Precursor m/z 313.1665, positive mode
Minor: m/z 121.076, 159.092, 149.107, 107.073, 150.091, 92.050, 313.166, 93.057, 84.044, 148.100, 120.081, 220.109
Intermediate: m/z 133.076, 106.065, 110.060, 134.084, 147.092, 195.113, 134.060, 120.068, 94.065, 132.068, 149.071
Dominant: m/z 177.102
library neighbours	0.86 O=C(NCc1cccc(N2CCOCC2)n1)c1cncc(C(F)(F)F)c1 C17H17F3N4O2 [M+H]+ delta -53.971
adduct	[M+H]+
neutral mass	312.1586
candidate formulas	C12H23F3N4S (-1.1 ppm), C17H20N4O2 (+1.9 ppm), C13H28O6S (-4.6 ppm); 16 CHNOPSFCl formulas within 5 ppm
formula	C17H20N4O2
groups	amide, pyridine, morpholine
smiles	Cc1cccc(C(=O)NCc2cccc(N3CCOCC3)n2)n1
instrument	Orbitrap ID-X
collision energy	NCE 45
